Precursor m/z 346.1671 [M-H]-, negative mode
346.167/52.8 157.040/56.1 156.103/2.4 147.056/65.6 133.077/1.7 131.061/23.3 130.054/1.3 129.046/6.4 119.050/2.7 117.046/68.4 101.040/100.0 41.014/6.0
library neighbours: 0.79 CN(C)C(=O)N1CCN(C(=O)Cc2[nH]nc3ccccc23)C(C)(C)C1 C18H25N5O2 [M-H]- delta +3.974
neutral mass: 347.1746
candidate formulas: C14H28F3NO3S (+0.5 ppm), C20H21N5O (-0.7 ppm), C17H27F2NO2S (+3.8 ppm), C9H24ClF2N9O (-4.8 ppm); 20 CHNOPSFCl formulas within 5 ppm
formula: C20H21N5O
fragments: 157.040 C9H5N2O-; 147.056 C8H7N2O-; 131.061 C8H7N2-; 129.046 C8H5N2-; 117.046 C7H5N2-
groups: amide, benzene ring, pyridine, pyrrolidine, pyrazole
smiles: O=C(Cc1[nH]nc2ccccc12)N1Cc2ncccc2N2CCCC2C1
instrument: Orbitrap ID-X, MSn scans merged into one pseudo-MS2
collision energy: NCE 20/40/45/60 merged
